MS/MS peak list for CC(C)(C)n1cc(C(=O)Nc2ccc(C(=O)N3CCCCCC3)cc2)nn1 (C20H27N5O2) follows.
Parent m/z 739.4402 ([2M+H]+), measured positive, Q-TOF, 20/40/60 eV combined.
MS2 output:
370.2248 (999), 314.1624 (551), 258.1608 (53), 229.1344 (33), 187.0511 (24)
